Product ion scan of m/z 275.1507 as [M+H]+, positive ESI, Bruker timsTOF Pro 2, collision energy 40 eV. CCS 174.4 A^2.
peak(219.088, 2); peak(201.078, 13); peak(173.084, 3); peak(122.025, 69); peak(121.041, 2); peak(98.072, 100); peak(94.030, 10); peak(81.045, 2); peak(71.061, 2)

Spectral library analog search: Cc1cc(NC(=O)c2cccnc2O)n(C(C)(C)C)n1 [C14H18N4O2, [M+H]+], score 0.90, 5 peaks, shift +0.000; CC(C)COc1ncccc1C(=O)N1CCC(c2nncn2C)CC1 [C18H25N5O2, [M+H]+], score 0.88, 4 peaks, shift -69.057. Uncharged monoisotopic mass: 274.1430. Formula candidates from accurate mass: C14H18N4O2 (+1.6 ppm), C11H22ClF3N2 (+3.9 ppm), C9H18F4N4O (+6.4 ppm); 12 CHNOPSFCl formulas within 10 ppm. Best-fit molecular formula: C14H18N4O2. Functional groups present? amide, pyridine, imidazole. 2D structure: Cc1cnc(NC(=O)c2ccc(OC(C)(C)C)nc2)[nH]1.
